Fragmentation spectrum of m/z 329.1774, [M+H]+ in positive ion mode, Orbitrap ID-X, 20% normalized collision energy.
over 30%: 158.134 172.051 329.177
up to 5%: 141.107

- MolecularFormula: C18H21FN4O
- Formula, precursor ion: C18H22FN4O+
- What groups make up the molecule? urea; benzene ring; piperidine; pyrrolidine
- Compound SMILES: O=C(Nc1cc2ccccc2nn1)N1C2CCC1CC(CCF)C2
